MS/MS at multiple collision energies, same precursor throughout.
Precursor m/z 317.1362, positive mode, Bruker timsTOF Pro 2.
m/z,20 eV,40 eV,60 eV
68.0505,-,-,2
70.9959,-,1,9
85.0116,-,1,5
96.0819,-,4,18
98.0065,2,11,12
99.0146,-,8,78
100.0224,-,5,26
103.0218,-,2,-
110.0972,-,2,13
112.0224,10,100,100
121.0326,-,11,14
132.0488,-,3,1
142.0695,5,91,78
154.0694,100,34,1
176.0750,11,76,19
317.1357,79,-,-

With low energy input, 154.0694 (C8H12NS+) is the prominent product ion; with high energy input, 112.0224 (C5H6NS+) is.
Question: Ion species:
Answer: [M+H]+
Question: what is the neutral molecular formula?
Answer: C14H24N2O2S2
Question: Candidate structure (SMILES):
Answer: CC(C)Cc1ncc(CN2CCC(C)S(=O)(=O)CC2)s1
